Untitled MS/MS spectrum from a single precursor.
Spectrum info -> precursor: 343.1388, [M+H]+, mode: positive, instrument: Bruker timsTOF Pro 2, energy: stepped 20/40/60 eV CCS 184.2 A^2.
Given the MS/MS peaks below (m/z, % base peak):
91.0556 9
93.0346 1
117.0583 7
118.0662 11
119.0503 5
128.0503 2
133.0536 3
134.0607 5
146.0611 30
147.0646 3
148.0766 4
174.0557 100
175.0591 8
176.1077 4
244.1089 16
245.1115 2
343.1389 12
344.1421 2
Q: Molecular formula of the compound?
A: C15H17F3N4O2
Q: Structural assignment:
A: Cc1c(C(=O)NCC(F)(F)F)nnn1-c1ccc(OC(C)C)cc1
